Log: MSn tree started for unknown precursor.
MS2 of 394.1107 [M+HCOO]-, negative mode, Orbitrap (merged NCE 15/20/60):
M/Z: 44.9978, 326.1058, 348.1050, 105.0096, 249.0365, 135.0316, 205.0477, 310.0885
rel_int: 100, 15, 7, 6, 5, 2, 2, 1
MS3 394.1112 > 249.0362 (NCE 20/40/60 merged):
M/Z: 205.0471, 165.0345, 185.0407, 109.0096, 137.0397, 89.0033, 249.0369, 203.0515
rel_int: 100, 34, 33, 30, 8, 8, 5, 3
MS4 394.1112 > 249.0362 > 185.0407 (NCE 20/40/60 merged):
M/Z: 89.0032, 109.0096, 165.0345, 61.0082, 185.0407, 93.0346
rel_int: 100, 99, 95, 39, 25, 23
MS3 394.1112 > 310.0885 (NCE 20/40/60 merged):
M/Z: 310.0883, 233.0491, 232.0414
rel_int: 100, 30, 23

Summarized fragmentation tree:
C19H18F2NO6- -(CH5FO3)-> C18H13FNO3-
Question: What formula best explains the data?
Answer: C18H17F2NO4
Question: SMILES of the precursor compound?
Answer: O=C(c1cc(F)c(Oc2ccccc2)c(F)c1)N1CC(O)CC1CO
